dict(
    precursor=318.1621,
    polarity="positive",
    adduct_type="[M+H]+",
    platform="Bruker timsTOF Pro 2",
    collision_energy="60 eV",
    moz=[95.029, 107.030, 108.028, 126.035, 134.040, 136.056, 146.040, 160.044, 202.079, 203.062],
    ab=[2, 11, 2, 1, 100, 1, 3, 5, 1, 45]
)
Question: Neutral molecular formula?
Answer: C17H20FN3O2
Question: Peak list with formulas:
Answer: 203.062 C11H8FN2O+, 160.044 C9H5FN2+
Question: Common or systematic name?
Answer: rac-5-(4-fluorophenyl)-N-[(1R,2R)-2-methoxycyclopentyl]-1-methyl-1H-pyrazole-3-carboxamide
Question: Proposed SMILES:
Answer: COC1CCCC1NC(=O)c1cc(-c2ccc(F)cc2)n(C)n1
